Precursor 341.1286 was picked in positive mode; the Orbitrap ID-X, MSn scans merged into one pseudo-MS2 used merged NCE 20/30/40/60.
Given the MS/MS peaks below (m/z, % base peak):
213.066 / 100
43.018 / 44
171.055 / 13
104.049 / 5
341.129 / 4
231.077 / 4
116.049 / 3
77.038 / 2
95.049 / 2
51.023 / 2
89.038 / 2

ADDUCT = [M+H]+
FORMULA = C22H16N2O2
SMILES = CC(=O)c1nn(-c2ccccc2)cc1C(=O)c1cccc2ccccc12
